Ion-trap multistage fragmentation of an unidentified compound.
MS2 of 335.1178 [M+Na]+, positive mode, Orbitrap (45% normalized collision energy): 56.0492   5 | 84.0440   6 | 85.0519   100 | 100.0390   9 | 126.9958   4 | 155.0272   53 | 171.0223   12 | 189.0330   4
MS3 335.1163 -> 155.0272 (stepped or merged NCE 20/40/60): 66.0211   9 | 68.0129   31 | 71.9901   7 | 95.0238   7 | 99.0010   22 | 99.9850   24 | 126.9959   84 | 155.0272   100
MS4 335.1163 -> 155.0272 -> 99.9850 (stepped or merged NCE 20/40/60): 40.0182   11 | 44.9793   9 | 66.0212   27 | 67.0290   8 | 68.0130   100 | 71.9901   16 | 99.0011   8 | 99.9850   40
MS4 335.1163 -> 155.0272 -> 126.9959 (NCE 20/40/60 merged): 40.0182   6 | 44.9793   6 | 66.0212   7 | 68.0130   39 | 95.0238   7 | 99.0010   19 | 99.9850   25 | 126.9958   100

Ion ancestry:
C18H17FN2NaO2+ -(C9H12N2O2)-> C9H5FNa+ -(C2H4)-> C7HFNa+
Question: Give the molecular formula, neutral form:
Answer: C18H17FN2O2
Question: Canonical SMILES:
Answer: CC(=O)Nc1cccc(NC(=O)C2(c3ccc(F)cc3)CC2)c1
